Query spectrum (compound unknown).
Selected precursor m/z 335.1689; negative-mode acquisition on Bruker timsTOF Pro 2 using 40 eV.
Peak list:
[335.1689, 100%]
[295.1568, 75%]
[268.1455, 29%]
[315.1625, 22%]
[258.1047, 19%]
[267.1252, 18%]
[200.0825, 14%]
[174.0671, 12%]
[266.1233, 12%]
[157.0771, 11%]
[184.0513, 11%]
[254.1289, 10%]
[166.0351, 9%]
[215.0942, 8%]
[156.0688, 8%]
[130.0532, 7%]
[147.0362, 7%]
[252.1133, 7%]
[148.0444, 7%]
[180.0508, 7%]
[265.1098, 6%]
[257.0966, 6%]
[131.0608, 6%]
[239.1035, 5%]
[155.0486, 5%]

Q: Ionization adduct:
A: [M-H]-
Q: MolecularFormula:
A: C17H22F2N4O
Q: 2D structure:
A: C1CN(C(=O)c2cccc3[nH]c(C(F)F)nc23)CCC1CNCC
